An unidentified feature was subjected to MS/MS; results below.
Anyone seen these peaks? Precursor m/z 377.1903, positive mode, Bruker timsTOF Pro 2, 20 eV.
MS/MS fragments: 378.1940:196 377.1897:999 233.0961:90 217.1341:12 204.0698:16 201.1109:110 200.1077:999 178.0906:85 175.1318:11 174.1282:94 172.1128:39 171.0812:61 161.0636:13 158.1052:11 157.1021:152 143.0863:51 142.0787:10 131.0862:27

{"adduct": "[M+H]+", "formula": "C20H28N2O3S", "smiles": "Cc1cccc(C2=CCN(C(=O)NC3CCC(S(C)(=O)=O)CC3)CC2)c1"}
